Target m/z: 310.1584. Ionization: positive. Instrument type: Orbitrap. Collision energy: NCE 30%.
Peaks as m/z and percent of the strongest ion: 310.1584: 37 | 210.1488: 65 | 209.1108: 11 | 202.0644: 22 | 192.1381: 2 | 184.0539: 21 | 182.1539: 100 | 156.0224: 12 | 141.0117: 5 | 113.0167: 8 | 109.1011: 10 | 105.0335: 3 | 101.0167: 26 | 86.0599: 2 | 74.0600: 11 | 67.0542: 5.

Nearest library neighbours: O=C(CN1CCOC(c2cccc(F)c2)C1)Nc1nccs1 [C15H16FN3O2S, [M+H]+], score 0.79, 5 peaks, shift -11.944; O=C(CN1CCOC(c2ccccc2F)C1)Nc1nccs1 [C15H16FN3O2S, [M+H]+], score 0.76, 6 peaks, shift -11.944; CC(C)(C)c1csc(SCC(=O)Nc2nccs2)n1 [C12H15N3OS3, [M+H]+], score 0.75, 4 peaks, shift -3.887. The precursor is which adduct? [M+H]+. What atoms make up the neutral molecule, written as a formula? C15H23N3O2S. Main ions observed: 210.1488 C12H20NO2+, 182.1539 C11H20NO+, 101.0167 C3H5N2S+. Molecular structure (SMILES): C1CN(CC(=O)Nc2nccs2)CC2(CCCCCC2)O1.
